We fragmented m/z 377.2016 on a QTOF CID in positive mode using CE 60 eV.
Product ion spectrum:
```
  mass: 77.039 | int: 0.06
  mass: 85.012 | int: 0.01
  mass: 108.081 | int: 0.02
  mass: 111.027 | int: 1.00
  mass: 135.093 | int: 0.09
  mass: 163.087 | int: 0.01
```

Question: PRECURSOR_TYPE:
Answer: [M+H]+
Question: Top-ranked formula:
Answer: C19H28N4O2S
Question: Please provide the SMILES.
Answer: COCCN1C(=O)CC(CNCc2sccc2C)C1c1cnn(C)c1C
